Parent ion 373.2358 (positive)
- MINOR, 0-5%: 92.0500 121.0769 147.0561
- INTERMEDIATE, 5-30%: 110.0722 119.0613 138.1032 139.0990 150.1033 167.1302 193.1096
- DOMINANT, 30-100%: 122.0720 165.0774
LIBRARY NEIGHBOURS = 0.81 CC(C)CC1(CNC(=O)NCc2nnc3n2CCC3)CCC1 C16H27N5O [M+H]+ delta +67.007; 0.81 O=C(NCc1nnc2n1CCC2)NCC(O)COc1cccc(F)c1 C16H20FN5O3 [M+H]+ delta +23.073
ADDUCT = [M+H]+
NEUTRAL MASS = 372.2274
FORMULA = C19H28N6O2
FRAGMENTS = 193.1096 C9H13N4O+, 165.0774 C7H9N4O+, 150.1033 C8H12N3+, 139.0990 C6H11N4+, 138.1032 C7H12N3+, 122.0720 C6H8N3+, 119.0613 C7H7N2+, 110.0722 C5H8N3+
SMILES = CC(C)n1nccc1C1OCCC1C(=O)NCc1nnc(C2CCC2)n1C
INSTRUMENT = Bruker timsTOF Pro 2
COLLISION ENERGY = 60 eV
CCS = 188.4
